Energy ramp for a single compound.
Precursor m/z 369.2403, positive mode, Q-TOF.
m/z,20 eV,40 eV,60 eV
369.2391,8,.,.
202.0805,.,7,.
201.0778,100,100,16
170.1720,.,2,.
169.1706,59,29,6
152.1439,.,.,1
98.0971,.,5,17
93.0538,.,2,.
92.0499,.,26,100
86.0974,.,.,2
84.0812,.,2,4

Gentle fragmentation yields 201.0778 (C10H9N4O+) as the main ion, while stronger fragmentation makes 92.0499 (C6H6N+) the main ion.
ADDUCT: [M+H]+
FRAGMENTS: 201.0778 C10H9N4O+, 169.1706 C10H21N2+, 98.0971 C6H12N+, 92.0499 C6H6N+
FORMULA: C20H28N6O
SMILES: O=C(Nc1ccnn1Cc1ccccn1)N1CCC(CN2CCCCC2)C1
